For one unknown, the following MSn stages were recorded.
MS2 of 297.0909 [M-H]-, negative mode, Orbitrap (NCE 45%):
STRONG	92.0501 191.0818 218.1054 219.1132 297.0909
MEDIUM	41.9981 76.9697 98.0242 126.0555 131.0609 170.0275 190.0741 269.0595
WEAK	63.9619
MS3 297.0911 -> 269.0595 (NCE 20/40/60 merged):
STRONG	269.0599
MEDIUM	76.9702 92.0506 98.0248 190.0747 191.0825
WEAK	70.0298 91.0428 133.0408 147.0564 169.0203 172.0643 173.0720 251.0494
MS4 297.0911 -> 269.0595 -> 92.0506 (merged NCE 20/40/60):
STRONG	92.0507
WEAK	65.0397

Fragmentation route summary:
C13H17N2O4S- -(C2H4)-> C11H13N2O4S- -(C5H7NO4S)-> C6H6N-
Formula	C13H18N2O4S
Smiles	CS(=O)(=O)Nc1ccc(C(=O)NCC2(O)CCC2)cc1
